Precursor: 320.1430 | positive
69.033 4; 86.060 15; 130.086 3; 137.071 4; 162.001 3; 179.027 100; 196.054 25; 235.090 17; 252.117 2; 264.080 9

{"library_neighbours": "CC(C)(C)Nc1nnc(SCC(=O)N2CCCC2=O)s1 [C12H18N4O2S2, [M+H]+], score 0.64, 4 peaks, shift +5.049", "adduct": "[M+H]+", "formula": "C16H21N3O2S", "precursor_ion": "C16H22N3O2S+", "groups": "amide; aniline nitrogen; benzene ring", "smiles": "CC(C)(C)NC(=O)c1ccc(NC(=S)NC(=O)C2CC2)cc1", "instrument": "Orbitrap ID-X", "collision_energy": "30% (normalized)"}
